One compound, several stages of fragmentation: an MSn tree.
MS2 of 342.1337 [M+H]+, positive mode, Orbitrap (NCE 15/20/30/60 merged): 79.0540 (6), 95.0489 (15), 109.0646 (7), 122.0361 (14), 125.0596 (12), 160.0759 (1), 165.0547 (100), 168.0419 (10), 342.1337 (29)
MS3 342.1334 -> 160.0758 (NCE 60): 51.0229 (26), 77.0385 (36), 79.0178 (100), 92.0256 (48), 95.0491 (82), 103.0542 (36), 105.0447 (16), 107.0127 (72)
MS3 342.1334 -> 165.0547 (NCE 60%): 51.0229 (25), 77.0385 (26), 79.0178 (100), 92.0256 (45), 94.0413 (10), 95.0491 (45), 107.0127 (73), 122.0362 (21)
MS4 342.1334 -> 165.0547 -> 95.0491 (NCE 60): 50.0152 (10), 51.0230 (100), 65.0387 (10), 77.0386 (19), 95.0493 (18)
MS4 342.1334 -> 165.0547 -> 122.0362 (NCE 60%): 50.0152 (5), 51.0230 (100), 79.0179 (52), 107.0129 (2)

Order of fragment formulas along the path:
C19H20NO5+ -(C9H10O4)-> C10H10NO+
C19H20NO5+ -(C10H11NO2)-> C9H9O3+ -(C3H2O2)-> C6H7O+
C19H20NO5+ -(C10H11NO2)-> C9H9O3+ -(C2H3O)-> C7H6O2+
{"formula": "C19H19NO5", "smiles": "COc1ccc(OC)c(C(=O)N2CCc3c(cccc3C(=O)O)C2)c1"}
